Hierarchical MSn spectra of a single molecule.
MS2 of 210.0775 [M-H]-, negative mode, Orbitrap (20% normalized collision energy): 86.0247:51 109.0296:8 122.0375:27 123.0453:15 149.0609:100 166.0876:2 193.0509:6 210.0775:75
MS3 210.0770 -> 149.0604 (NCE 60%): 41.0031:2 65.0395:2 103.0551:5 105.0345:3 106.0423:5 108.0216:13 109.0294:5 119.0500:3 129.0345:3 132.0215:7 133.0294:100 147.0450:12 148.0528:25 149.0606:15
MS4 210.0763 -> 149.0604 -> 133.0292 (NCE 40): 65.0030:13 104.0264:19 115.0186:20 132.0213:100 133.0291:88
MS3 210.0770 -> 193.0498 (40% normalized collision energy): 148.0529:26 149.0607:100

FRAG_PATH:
C10H12NO4- -(CH3NO2)-> C9H9O2- -(CH4)-> C8H5O2-
C10H12NO4- -(H3N)-> C10H9O4-
Composition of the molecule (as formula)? C10H13NO4. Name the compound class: Phenylpropanoids and polyketides > Phenylpropanoic acids. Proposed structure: CC(N)(Cc1ccc(O)c(O)c1)C(=O)O. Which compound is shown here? methyldopa.
